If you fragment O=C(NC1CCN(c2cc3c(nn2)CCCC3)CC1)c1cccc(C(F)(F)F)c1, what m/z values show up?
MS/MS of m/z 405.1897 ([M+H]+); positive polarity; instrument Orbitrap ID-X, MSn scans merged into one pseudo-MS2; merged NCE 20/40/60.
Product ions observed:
75.023 21 C6H3+
79.054 14 C6H7+
106.065 17 C7H8N+
113.040 11
123.035 12
133.076 31 C8H9N2+
145.026 100 C7H4F3+
162.102 87 C9H12N3+
173.021 45 C8H4F3O+
188.118 49 C11H14N3+
216.150 17 C13H18N3+
405.189 56 C21H24F3N4O+
